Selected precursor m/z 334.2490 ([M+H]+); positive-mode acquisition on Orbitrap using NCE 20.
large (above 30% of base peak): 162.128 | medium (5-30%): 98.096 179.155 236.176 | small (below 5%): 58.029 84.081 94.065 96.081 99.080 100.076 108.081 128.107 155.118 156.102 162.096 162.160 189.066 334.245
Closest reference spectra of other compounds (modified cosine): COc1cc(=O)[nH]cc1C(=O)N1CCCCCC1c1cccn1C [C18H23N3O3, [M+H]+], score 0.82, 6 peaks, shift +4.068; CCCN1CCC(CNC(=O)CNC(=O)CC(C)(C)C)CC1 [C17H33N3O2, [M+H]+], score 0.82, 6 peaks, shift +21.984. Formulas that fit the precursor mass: C19H31N3O2 (+0.3 ppm), C12H31N9S (-1.8 ppm), C14H32ClN7 (+2.9 ppm), C17H36NO3P (-4.7 ppm); 6 CHNOPSFCl formulas within 5 ppm. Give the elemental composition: C19H31N3O2. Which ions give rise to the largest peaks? 236.176 C13H22N3O+, 179.155 C11H19N2+, 162.128 C11H16N+, 155.118 C8H15N2O+, 98.096 C6H12N+. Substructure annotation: amide. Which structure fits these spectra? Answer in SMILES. O=C(CC(C)(C)C)NCC(=O)N1CCCCCC1c1cccn1C.
